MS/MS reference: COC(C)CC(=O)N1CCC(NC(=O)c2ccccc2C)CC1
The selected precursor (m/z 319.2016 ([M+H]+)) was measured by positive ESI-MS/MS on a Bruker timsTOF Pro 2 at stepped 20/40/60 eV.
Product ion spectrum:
Tall, above 30% of base peak: 91.0549 119.0497
Medium, 5-30%: 219.1497 287.1756 319.2024
Short, below 5%: 84.0818 245.1293
